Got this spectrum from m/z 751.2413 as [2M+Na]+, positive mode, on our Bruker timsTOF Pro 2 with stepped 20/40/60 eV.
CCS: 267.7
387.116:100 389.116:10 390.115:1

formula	C18H21FN2O3S
precursor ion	C36H42F2N4NaO6S2+
